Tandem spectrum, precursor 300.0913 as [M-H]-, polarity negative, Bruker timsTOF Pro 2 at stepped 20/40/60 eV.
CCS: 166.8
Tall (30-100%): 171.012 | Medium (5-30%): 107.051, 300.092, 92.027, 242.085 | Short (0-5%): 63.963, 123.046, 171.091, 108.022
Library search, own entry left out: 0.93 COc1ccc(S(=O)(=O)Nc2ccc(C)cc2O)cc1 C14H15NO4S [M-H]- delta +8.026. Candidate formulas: C13H19NO5S (+0.6 ppm), C16H16ClN3O (+1.3 ppm), C13H16FNO6 (+8.0 ppm), C19H12FN3 (-9.8 ppm); 39 CHNOPSFCl formulas within 10 ppm. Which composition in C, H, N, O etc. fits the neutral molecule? C13H19NO5S. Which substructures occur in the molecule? carboxylic acid, methoxy, sulfonamide, benzene ring. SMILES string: COc1cccc(S(=O)(=O)N(CC(=O)O)CC(C)C)c1.
